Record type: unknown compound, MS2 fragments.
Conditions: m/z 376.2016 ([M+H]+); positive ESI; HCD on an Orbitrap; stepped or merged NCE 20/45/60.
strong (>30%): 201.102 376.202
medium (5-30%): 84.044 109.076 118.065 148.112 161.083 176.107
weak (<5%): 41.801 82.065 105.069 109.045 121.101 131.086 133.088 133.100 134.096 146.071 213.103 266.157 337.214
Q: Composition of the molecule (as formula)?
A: C23H25N3O2
Q: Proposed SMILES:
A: Cc1ccc(-c2nc(C)cc(OCC(=O)Nc3c(C)cc(C)cc3C)n2)cc1
